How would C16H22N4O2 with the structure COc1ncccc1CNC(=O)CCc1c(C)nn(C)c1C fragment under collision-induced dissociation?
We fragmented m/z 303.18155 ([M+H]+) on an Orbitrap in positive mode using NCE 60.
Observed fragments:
ms2 <- data.frame(peak_mz = c(56.04925, 65.03825, 92.04909, 94.06475, 108.04398, 110.05962, 111.09128, 122.05969, 123.09124),
  y = c(4, 4, 8, 14, 3, 75, 4, 20, 100))
